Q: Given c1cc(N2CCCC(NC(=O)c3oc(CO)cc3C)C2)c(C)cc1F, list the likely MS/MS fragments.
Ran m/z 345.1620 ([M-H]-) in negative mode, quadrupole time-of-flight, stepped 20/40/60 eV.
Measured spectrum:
315.151/100 [C18H20FN2O2-] 345.162/81 [C19H22FN2O3-] 111.044/17 [C6H7O2-] 81.036/8 93.036/4 316.159/3 [C18H21FN2O2-] 182.064/2 125.043/2
Collision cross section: 190.3
